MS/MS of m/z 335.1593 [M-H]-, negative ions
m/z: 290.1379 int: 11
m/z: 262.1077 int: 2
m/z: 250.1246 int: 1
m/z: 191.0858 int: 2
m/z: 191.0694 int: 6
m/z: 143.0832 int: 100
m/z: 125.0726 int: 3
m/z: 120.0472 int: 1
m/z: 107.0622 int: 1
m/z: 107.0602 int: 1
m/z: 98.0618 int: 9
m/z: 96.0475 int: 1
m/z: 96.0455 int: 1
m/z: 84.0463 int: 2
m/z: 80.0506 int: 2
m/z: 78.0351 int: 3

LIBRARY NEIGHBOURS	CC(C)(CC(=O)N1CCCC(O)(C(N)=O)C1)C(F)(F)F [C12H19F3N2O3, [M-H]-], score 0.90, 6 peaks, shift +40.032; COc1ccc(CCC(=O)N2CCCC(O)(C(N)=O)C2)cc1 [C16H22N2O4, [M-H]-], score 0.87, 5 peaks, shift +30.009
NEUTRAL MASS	336.1661
FORMULA	C15H23F3N2O3
FRAGMENTS	290.1379 C14H19F3NO2-; 191.0694 C9H10F3O-; 143.0832 C6H11N2O2-; 125.0726 C6H9N2O-; 98.0618 C5H8NO-; 78.0351 C5H4N-
SMILES	NC(=O)C1(O)CCCN(C(=O)CC2CCC(C(F)(F)F)CC2)C1
INSTRUMENT	Bruker timsTOF Pro 2
COLLISION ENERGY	40 eV
CCS	175.3
